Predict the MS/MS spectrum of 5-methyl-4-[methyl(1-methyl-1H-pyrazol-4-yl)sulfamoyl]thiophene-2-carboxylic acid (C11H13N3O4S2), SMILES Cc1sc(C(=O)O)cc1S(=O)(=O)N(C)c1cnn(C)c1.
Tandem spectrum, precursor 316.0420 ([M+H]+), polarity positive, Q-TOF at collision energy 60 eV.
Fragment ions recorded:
68.0504=3% 69.0457=28%(C3H5N2+) 70.0536=3% 83.0611=52%(C4H7N2+) 93.0453=11%(C5H5N2+) 96.0037=6%(C5H4S+) 96.0565=20%(C4H6N3+) 110.0719=100%(C5H8N3+)
Ion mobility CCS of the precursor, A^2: 171.0
